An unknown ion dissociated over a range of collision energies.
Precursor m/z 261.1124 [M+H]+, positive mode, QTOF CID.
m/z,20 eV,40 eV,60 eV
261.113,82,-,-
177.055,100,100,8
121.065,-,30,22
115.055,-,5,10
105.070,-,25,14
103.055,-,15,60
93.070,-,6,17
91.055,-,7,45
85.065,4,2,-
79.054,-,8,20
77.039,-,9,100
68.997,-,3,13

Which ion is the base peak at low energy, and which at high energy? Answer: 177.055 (C10H9O3+) and 77.039 (C6H5+), respectively.
{"formula": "C15H16O4", "name": "4-methyl-7-[(oxolan-2-yl)methoxy]-2H-chromen-2-one", "smiles": "Cc1cc(=O)oc2cc(OCC3CCCO3)ccc12"}
